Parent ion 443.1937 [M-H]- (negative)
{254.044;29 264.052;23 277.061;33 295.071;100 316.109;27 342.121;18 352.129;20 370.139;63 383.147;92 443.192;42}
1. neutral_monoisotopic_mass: 444.2009
2. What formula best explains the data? C22H28N4O6
3. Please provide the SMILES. O=C1c2c(O)ccc(O)c2C(=O)c2c(NCCNCCO)ccc(NCCNCCO)c21
4. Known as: mitoxantrone
5. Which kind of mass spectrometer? Orbitrap ID-X
6. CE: NCE 20/30/60 merged
